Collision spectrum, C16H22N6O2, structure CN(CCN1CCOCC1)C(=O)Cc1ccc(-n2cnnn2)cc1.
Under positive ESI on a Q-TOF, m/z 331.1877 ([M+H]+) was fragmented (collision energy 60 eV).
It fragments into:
77.039;7%
104.050;12%
131.061;100%
174.092;3%
CCS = 182.4
